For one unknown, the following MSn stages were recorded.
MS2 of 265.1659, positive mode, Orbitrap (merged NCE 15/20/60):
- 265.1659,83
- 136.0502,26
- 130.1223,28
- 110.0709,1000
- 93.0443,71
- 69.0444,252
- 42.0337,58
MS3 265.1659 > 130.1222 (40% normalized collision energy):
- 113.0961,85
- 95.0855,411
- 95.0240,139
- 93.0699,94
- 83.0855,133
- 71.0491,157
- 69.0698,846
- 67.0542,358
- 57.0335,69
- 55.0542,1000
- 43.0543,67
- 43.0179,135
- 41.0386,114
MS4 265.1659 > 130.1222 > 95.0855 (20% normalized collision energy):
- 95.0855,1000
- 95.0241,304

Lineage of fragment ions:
C13H21N4O2+ -(C6H5N3O)-> C7H16NO+ -(H5NO)-> C7H11+
1. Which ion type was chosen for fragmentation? [M+H]+
2. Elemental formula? C13H20N4O2
3. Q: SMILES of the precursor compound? Cc1nccc(NC(=O)NC(C)C2CCOCC2)n1
4. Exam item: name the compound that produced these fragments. 3-(2-methylpyrimidin-4-yl)-1-[1-(oxan-4-yl)ethyl]urea
